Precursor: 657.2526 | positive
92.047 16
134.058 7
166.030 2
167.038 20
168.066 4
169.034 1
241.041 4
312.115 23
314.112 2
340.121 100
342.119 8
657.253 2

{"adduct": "[2M+Na]+", "formula": "C15H19N5OS", "fragments": "340.121 C15H19N5NaOS+; 134.058 C6H9NNaO+; 92.047 C4H7NNa+", "smiles": "c1(C)ccc(-n2nnnc2SCC(=O)N2CCCC2)cc1C", "instrument": "Bruker timsTOF Pro 2", "collision_energy": "stepped 20/40/60 eV", "ccs": "258.0"}
